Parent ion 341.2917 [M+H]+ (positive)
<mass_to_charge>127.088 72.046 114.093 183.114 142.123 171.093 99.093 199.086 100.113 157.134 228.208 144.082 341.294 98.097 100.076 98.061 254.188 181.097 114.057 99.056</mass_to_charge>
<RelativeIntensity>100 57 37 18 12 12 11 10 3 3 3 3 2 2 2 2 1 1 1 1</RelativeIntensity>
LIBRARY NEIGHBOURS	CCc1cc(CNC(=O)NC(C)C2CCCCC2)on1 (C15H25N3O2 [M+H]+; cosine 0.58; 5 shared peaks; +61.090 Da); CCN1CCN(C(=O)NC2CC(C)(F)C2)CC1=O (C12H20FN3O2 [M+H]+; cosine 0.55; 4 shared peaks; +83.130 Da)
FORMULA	C18H36N4O2
PRECURSOR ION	C18H37N4O2+
RDBE	3
GROUPS	tertiary amine; urea; piperazine; morpholine
SMILES	C1CN(C(=O)N(CC)C(C)C)CCN1CC1CN(C(C)C)CCO1
INSTRUMENT	Bruker timsTOF Pro 2
COLLISION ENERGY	40 eV
CCS	183.4
